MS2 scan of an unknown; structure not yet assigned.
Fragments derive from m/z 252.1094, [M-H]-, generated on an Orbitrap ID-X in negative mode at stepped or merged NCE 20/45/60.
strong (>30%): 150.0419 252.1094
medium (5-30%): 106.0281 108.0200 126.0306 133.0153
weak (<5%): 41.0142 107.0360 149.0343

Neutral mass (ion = [M-H]-): 252.1094 + 1.0073 = 253.1167 Da.
Formula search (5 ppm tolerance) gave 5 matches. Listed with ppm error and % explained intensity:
C9H19NO7 +2.1 ppm, 0%
C8H17F2N5S -2.4 ppm, 3%
C10H15N5O3 -3.2 ppm, 100%
C10H18ClF2N3 +3.7 ppm, 3%
Peak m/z 150.0419 is consistent with C5H4N5O-, a subformula of C10H15N5O3 but not of C8H17F2N5S.
Most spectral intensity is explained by C10H15N5O3; it sits at -3.2 ppm with RDBE 6.
With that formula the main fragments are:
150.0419 C5H4N5O-, loss of C5H10O2
149.0343 C5H3N5O-, loss of C5H11O2
133.0153 C5HN4O-, loss of C5H13NO2
107.0360 C4H3N4-, loss of C6H11NO3
106.0281 C4H2N4-, loss of C6H12NO3
Fragment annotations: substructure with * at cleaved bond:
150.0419 *n1cnc2c(=O)nc(N)[nH]c21
149.0343 *n1cnc2c(=O)nc(N)[nH]c21
133.0153 *c1nc(=O)c2ncn(*)c2[nH]1
The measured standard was Omaciclovir (C10H15N5O3), SMILES Nc1nc(=O)c2ncn(CC(CO)CCO)c2[nH]1.
Into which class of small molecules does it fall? Imidazopyrimidines
